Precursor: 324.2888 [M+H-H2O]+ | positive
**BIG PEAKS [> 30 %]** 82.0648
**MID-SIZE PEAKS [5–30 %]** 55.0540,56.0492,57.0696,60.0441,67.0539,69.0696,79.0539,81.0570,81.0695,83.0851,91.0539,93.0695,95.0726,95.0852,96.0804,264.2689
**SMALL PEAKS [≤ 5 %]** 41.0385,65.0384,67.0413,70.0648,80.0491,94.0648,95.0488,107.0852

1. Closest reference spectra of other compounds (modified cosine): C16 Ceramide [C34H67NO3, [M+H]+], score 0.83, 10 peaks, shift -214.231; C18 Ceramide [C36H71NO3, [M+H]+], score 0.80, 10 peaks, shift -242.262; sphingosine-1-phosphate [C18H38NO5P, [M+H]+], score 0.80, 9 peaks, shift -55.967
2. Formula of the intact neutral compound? C20H39NO3
3. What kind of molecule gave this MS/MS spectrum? Ceramides
4. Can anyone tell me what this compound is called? N-acetylsphingosine
5. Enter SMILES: CCCCCCCCCCCCCC=CC(O)C(CO)NC(C)=O
6. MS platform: Orbitrap ID-X
7. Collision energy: NCE 60
